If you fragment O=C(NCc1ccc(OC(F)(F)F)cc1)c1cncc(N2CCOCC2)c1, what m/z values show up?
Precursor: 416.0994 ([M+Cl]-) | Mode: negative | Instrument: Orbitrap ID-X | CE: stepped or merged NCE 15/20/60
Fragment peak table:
large, 30-100%	61.9878 416.0994
medium, 5-30%	94.0293 380.1228
